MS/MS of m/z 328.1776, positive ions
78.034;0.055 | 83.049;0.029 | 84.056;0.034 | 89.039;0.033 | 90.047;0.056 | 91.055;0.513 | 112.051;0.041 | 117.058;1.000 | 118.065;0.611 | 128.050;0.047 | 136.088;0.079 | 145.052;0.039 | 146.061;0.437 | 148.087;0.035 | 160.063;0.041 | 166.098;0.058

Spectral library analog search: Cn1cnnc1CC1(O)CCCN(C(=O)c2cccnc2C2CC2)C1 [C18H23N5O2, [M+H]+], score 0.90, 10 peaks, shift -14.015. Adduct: [M+H]+. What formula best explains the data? C17H21N5O2. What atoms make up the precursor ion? C17H22N5O2+. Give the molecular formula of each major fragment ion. 166.098 C8H12N3O+, 146.061 C9H8NO+, 136.088 C7H10N3+, 118.065 C8H8N+, 117.058 C8H7N+. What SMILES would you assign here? c1ccc(C(=O)NCC2CCOC2c2nnc(C)[nH]2)c(C2CC2)n1. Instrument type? Bruker timsTOF Pro 2. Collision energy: 60 eV. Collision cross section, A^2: 181.0.
